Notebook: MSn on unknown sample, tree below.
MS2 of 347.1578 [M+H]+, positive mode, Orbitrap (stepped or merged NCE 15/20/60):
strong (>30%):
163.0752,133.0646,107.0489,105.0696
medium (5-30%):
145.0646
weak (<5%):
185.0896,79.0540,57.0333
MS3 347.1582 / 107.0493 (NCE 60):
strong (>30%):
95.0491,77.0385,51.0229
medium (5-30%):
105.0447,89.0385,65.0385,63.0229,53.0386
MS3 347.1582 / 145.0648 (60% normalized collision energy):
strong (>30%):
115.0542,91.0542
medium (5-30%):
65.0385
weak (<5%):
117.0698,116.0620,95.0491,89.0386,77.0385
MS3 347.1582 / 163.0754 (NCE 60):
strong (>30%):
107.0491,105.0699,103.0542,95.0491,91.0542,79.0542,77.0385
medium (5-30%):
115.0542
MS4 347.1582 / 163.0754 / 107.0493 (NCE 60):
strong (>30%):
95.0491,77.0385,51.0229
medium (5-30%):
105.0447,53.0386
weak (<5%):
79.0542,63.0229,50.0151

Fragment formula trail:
C16H22F3N2O3+, minus C9H15F3N2O2 gives C7H7O+
C16H22F3N2O3+, minus C6H13F3N2O2 gives C10H9O+
C16H22F3N2O3+, minus C6H11F3N2O gives C10H11O2+, minus C3H4O gives C7H7O+
Molecular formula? C16H21F3N2O3. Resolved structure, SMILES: CC(C)C(NC(=O)NC1c2ccccc2OCC1CO)C(F)(F)F.
